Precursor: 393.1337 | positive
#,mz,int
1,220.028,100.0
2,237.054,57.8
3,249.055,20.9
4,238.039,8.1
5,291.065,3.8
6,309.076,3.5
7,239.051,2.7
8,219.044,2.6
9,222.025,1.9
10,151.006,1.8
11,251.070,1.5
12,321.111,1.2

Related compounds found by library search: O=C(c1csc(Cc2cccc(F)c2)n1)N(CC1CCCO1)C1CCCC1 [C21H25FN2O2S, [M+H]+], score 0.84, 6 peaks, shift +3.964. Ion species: [M+H]+. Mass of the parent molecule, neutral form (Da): 392.1251. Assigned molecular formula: C18H21ClN4O4. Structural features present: carboxylic acid, amide, benzene ring, aryl chloride. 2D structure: c1ccc(Cl)c(-n2nc(C(=O)N(CCC(=O)O)C3CCOCC3)nc2C)c1. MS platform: Bruker timsTOF Pro 2. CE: 40 eV. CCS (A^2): 191.3.
